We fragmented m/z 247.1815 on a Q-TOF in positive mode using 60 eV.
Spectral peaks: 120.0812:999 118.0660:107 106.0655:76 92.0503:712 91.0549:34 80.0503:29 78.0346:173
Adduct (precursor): [M+H]+. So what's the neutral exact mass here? 246.1732. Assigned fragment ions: 120.0812 C8H10N+, 118.0660 C8H8N+, 106.0655 C7H8N+, 92.0503 C6H6N+, 91.0549 C7H7+, 78.0346 C5H4N+. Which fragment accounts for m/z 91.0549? C7H7+. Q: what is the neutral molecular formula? C15H22N2O. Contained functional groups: amide; pyridine. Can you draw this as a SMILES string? CN(C(=O)CCCc1ccccn1)C1CCCC1. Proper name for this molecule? N-cyclopentyl-N-methyl-4-(pyridin-2-yl)butanamide.
